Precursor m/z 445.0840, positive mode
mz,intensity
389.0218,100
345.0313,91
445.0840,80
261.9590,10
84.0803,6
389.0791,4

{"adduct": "[M+H]+", "formula": "C15H21IN6O2", "diagnostic_ions": "84.0803 = tetrahydropyridinium (piperidine type)", "rdbe": "8", "groups": "carbamate, piperidine, pyrazole, pyrimidine", "smiles": "CC(C)(C)OC(=O)N1CCCC(n2nc(I)c3c(N)ncnc32)C1", "instrument": "Orbitrap ID-X", "collision_energy": "20% (normalized)"}
